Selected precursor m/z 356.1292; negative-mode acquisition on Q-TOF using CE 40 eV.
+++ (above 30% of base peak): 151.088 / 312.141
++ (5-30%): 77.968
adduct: [M-H]-
candidate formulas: C15H23N3O5S (+1.8 ppm), C12H27N3O5S2 (-7.7 ppm), C15H20FN3O6 (+8.0 ppm); 72 CHNOPSFCl formulas within 10 ppm
formula: C15H23N3O5S
fragments: 312.141 C14H22N3O3S-; 151.088 C8H11N2O-
smiles: O=C(O)CC1CCCCN1S(=O)(=O)c1cnn(C2CCOCC2)c1
